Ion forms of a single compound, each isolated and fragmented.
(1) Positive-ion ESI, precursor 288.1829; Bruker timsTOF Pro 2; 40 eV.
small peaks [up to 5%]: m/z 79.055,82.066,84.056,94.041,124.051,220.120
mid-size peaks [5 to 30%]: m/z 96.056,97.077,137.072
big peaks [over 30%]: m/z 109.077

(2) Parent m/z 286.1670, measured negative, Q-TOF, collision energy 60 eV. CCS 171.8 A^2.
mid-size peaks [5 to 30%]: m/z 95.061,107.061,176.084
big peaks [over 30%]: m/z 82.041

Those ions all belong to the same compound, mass 287.1756 from 288.1829 as [M+H]+; 287.1743 from 286.1670 as [M-H]-.
FORMULA: C15H21N5O
FRAGMENTS: from the [M-H]- precursor, 176.084 C9H10N3O-; 107.061 C6H7N2-; 95.061 C5H7N2-; 82.041 C3H4N3-
SMILES: c1cnn(C2CCCC2)c1NC(=O)Cn1nc(C)cc1C
NAME: N-(1-cyclopentyl-1H-pyrazol-5-yl)-2-(3,5-dimethyl-1H-pyrazol-1-yl)acetamide
